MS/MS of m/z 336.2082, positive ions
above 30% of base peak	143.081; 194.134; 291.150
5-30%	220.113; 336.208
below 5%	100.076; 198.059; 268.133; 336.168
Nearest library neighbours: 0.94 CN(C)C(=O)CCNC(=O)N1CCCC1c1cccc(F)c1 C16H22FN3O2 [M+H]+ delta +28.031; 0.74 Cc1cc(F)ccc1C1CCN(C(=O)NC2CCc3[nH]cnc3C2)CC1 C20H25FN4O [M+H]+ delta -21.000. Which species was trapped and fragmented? [M+H]+. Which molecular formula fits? C18H26FN3O2. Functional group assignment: amide, urea, benzene ring, piperidine, aryl fluoride. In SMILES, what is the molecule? CN(C)C(=O)CCNC(=O)N1CCC(Cc2cccc(F)c2)CC1. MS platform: Orbitrap ID-X. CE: NCE 20%.
